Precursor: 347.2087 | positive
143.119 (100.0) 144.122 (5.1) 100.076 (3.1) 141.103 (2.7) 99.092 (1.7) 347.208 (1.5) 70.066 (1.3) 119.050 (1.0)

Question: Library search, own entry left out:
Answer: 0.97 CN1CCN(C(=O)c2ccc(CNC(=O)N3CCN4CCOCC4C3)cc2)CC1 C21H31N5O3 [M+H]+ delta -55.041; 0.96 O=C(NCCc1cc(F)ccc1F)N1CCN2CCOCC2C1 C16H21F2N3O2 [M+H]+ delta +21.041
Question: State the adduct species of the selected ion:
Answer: [M+H]+
Question: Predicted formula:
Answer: C18H26N4O3
Question: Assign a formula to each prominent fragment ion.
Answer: 143.119 C7H15N2O+, 100.076 C5H10NO+
Question: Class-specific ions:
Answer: 100.076 = methylene-morpholinium
Question: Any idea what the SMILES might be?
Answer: CCNC(=O)c1cccc(CNC(=O)N2CCN3CCOCC3C2)c1
Question: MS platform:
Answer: Bruker timsTOF Pro 2
Question: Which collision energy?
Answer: 20/40/60 eV combined
